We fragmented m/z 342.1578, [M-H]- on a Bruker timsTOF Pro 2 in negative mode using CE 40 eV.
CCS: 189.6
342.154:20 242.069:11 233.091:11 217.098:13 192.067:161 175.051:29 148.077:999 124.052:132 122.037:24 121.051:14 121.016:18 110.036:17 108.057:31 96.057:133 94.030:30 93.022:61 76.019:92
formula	C17H21N5O3
fragments	192.067 C10H10NO3-, 148.077 C9H10NO-, 124.052 C5H6N3O-, 96.057 C4H6N3-, 76.019 C5H2N-
smiles	C1CC1COc1ccc(C(=O)N2CCOC(c3nc(C)n[nH]3)C2)cn1
